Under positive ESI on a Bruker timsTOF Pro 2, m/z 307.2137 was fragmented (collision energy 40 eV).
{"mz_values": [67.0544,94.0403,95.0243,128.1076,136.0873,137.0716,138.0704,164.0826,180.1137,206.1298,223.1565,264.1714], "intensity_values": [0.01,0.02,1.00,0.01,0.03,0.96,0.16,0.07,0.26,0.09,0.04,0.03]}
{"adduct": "[M+H]+", "formula": "C16H26N4O2", "groups": "amide, tertiary amine, piperazine, pyrazole", "smiles": "CC(C)n1ccc(C(=O)N2CCN(C3CCOCC3)CC2)n1"}
